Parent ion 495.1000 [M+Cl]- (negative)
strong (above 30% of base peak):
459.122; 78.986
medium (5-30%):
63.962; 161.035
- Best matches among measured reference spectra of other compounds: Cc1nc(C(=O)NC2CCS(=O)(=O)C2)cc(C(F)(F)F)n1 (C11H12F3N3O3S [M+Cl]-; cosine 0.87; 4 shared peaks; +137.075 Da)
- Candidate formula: C22H24N2O7S
- Determine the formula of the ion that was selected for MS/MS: C22H24ClN2O7S-
- Determine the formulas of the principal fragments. 459.122 C22H23N2O7S-, 161.035 C8H5N2O2-, 78.986 CH3O2S-, 63.962 O2S-
- Detected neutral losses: ClH (hydrogen chloride) to 459.122
- Chemotaxonomic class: Organoheterocyclic compounds > Isoindoles and derivatives > Isoindolines
- Name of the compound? Apremilast
- Structure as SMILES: CCOc1cc(C(CS(C)(=O)=O)N2C(=O)c3cccc(NC(C)=O)c3C2=O)ccc1OC
- Instrument: Orbitrap ID-X
- Collision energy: merged NCE 15/20/60
